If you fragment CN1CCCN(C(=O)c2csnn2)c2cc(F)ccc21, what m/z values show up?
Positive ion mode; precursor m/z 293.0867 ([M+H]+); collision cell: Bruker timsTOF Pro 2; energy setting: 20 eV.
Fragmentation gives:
strong (>30%): 232.1011 265.0809 293.0868 [C13H14FN4OS+]
medium (5-30%): 151.0674 [C8H8FN2+] 179.0984 [C10H12FN2+] 181.1138 [C10H14FN2+] 204.1060 217.0431 220.1001 237.0493 245.0745
weak (<5%): 189.0482 203.0984 207.0927 [C11H12FN2O+] 217.0786 231.0910 237.0865 250.0564 267.0762 275.0760 [C13H12FN4S+]
CCS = 157.3
